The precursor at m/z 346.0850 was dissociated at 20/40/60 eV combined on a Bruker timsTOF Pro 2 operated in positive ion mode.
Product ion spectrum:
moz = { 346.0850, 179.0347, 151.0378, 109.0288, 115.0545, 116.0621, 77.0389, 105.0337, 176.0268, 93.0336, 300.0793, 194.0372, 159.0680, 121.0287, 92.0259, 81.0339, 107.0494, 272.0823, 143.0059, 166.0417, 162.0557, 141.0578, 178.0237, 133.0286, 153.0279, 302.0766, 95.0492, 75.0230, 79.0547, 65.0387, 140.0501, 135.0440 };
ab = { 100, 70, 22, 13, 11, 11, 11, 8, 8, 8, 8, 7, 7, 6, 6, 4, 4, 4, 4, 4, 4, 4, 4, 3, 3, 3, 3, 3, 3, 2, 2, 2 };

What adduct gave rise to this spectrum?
[M+H]+
For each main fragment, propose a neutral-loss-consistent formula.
179.0347 C9H7O4+, 176.0268 C10H7ClN+, 151.0378 C8H7O3+, 116.0621 C9H8+, 115.0545 C9H7+, 105.0337 C7H5O+, 93.0336 C6H5O+, 77.0389 C6H5+
Identify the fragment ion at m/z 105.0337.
C7H5O+
Any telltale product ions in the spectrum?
105.0337 = benzoyl; 77.0389 = phenyl
Which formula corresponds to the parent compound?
C18H16ClNO4
Q: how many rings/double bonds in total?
11
Identify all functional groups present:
carboxylic acid, amide, benzene ring, aryl chloride
Report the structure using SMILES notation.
O=C(O)COc1cccc(C(=O)N2CCc3c(Cl)cccc3C2)c1
